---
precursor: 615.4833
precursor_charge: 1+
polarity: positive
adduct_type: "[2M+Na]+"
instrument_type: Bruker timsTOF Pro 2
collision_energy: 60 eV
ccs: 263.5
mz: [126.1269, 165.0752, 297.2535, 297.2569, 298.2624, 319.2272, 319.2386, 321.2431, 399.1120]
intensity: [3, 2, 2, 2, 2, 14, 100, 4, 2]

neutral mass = 296.2464
formula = C17H32N2O2
precursor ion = C34H64N4NaO4+
name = 3,3,5,5-tetramethyl-N-(3-methyloxan-4-yl)azepane-1-carboxamide
smiles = CC1COCCC1NC(=O)N1CCC(C)(C)CC(C)(C)C1
